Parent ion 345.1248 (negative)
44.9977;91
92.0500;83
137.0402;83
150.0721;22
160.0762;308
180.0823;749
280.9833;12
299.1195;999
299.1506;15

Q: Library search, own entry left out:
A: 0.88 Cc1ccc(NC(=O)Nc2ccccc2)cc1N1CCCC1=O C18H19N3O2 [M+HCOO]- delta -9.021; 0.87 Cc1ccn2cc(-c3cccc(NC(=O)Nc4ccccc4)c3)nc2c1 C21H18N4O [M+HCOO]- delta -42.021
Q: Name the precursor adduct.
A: [M+HCOO]-
Q: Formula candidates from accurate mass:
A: C7H15F3N8O2 (-1.4 ppm), C17H17FN2O2 (-2.7 ppm), C12H26ClO4P (+2.9 ppm); 20 CHNOPSFCl formulas within 5 ppm
Q: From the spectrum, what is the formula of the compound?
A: C17H17FN2O2
Q: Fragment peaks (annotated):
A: 299.1195 C17H16FN2O2-, 160.0762 C10H10NO-, 92.0500 C6H6N-
Q: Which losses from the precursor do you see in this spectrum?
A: CH2O2 (formic acid from the adduct) to 299.1195
Q: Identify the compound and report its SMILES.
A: O=C(Nc1ccccc1)N1CCOC(c2ccc(F)cc2)C1
Q: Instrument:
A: Orbitrap ID-X
Q: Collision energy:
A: NCE 20%
